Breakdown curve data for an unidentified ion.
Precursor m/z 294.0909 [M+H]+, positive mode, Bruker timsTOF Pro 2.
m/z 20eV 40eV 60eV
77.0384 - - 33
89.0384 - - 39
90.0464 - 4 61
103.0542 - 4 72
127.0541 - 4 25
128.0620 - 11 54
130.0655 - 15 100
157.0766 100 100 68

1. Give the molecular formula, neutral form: C13H15N3O3S
2. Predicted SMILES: CC(C(N)=O)S(=O)(=O)Cc1ccc(-n2cccn2)cc1
3. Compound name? 2-{[4-(1H-pyrazol-1-yl)phenyl]methanesulfonyl}propanamide
